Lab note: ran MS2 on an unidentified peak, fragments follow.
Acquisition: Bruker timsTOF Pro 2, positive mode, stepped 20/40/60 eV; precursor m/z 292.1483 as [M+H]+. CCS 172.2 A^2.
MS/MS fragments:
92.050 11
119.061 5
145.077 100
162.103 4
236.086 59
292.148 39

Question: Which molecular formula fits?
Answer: C15H21N3OS
Question: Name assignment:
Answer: N-[(1S)-1-(1H-1,3-benzodiazol-2-yl)ethyl]-2-(tert-butylsulfanyl)acetamide
Question: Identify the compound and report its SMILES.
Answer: CC(NC(=O)CSC(C)(C)C)c1nc2ccccc2[nH]1
